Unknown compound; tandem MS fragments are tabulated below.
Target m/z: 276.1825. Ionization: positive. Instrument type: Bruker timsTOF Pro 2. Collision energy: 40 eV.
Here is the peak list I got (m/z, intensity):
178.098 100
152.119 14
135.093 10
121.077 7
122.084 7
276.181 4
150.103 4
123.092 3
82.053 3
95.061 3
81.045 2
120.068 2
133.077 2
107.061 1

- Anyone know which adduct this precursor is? [M+H]+
- Write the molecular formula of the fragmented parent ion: C14H22N5O+
- Name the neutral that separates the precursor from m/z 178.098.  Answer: C5H10N2
- What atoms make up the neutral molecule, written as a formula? C14H21N5O
- Ring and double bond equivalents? 7
- List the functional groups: nitrile, urea, imidazole
- Molecular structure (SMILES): CC(C)(C#N)CNC(=O)NCC1CCc2nccn2C1
- Proper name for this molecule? 3-(2-cyano-2,2-dimethylethyl)-1-({5H,6H,7H,8H-imidazo[1,2-a]pyridin-6-yl}methyl)urea
